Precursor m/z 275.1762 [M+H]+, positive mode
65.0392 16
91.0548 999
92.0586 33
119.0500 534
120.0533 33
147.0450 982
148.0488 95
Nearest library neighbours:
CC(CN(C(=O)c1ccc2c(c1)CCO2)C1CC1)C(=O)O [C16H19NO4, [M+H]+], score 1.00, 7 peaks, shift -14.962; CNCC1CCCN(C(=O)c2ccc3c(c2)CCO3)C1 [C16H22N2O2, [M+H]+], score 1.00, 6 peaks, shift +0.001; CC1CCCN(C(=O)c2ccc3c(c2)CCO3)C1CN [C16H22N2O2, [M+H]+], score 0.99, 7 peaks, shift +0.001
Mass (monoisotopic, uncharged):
274.1681
Candidate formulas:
C13H23FN2O3 (-1.3 ppm), C16H22N2O2 (+2.9 ppm), C14H27O3P (-3.1 ppm), C15H27ClO2 (-3.8 ppm), C11H22F4N2O (+7.6 ppm); 9 CHNOPSFCl formulas within 10 ppm
Q: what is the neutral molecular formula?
C16H22N2O2
Annotate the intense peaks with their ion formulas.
147.0450 C9H7O2+; 119.0500 C8H7O+; 91.0548 C7H7+
Substructure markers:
91.0548 = benzyl/tropylium
Suggested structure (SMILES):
C(=O)(c1ccc2c(c1)CCO2)N1CCCC(C(C)N)C1
Name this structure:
1-[1-(2,3-dihydro-1-benzofuran-5-carbonyl)piperidin-3-yl]ethan-1-amine
Which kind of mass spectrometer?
Bruker timsTOF Pro 2
Energy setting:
60 eV
CCS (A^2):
167.1
